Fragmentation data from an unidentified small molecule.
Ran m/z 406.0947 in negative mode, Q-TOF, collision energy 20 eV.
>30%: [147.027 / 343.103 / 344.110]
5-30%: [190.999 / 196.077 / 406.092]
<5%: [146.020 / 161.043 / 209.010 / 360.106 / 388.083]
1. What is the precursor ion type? [M-H]-
2. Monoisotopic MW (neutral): 407.1014
3. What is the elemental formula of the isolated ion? C23H20NO2S2-
4. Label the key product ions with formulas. 344.110 C22H18NOS-, 343.103 C22H17NOS-, 196.077 C13H10NO-, 190.999 C10H7S2-, 147.027 C9H7S-
5. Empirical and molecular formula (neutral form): C23H21NO2S2
6. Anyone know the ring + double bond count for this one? 14
7. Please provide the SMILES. CC(NC(=O)c1sc2ccccc2c1CS(C)=O)c1ccc2ccccc2c1
